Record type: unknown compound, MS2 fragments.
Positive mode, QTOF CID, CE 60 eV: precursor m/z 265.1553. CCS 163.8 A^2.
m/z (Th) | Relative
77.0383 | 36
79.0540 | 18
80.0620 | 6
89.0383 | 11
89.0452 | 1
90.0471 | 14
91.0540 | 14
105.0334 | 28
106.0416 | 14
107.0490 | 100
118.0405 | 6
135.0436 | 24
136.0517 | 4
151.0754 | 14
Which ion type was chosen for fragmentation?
[M+H]+
Formula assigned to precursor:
C14H21N2O3+
Fragment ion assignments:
135.0436 C8H7O2+; 107.0490 C7H7O+; 106.0416 C7H6O+; 105.0334 C7H5O+; 91.0540 C7H7+; 90.0471 C7H6+; 79.0540 C6H7+; 77.0383 C6H5+
Substructure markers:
107.0490 = hydroxybenzyl, 91.0540 = benzyl/tropylium, 77.0383 = phenyl
Predicted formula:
C14H20N2O3
Groups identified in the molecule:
methoxy; urea; benzene ring
Resolved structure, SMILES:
COc1ccc(CNC(=O)NCC2CC2)cc1OC
